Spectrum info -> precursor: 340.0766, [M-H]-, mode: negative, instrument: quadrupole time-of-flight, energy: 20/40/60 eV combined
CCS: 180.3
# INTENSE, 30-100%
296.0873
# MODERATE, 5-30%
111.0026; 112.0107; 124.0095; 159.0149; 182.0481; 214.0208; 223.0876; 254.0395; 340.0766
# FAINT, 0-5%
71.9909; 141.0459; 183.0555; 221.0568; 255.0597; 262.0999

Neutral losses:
CO2 (carbon dioxide) to 296.0873
Top-ranked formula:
C17H15N3O3S
Tentative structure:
C=CCn1cc(C(=O)NCc2nc(C(=O)O)cs2)c2ccccc21
